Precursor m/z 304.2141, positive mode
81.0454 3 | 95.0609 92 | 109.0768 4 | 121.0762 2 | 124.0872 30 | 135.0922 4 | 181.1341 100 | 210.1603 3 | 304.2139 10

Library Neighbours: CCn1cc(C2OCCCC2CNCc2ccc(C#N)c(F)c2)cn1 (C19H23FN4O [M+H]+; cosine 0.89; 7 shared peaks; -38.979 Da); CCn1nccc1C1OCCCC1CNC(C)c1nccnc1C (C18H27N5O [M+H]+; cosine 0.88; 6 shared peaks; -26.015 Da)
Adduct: [M+H]+
Neutral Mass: 303.2059
Formula: C16H25N5O
Fragments: 210.1603 C11H20N3O+; 181.1341 C10H17N2O+; 135.0922 C8H11N2+; 124.0872 C6H10N3+; 109.0768 C6H9N2+; 95.0609 C5H7N2+; 81.0454 C4H5N2+
Smiles: C(C)n1nccc1C1OCCCC1CNCc1n[nH]cc1C
Instrument: Bruker timsTOF Pro 2
Collision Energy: 20/40/60 eV combined
Ccs: 173.7
